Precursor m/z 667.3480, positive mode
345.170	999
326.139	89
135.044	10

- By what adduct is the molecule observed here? [2M+Na]+
- Which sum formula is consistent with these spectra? C19H22N4O
- Instrument: Bruker timsTOF Pro 2
- Collision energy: stepped 20/40/60 eV
- Collision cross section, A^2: 248.1
